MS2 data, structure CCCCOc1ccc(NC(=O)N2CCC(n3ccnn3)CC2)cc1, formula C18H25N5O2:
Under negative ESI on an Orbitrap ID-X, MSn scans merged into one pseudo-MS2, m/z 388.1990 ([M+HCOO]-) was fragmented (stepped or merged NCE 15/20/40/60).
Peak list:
strong (>30%): 285.1229 342.1935 [C18H24N5O2-]
medium (5-30%): 44.9976 68.0252 [C2H2N3-] 123.0927 [C7H11N2-] 134.0244 [C7H4NO2-] 241.1087 [C13H13N4O-]
weak (<5%): 78.0349 [C5H4N-] 106.0298 [C6H4NO-] 118.0295 [C7H4NO-] 172.0762 [C11H10NO-] 190.0874 [C11H12NO2-]
